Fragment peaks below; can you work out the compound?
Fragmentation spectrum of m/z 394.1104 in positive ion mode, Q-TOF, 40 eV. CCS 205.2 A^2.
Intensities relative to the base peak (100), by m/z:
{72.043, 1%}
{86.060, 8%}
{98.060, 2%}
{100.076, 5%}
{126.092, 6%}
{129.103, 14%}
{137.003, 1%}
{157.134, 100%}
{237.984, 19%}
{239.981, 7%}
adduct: [M+H]+
precursor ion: C17H21ClN5O2S+
diagnostic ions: 100.076 = methylene-morpholinium
formula: C17H20ClN5O2S
rdbe: 10
name: 3-[5-(3-chlorophenyl)-1,3,4-thiadiazol-2-yl]-1-methyl-1-{4-oxa-1-azabicyclo[3.3.1]nonan-6-yl}urea
smiles: CN(C(=O)Nc1nnc(-c2cccc(Cl)c2)s1)C1CCN2CCOC1C2
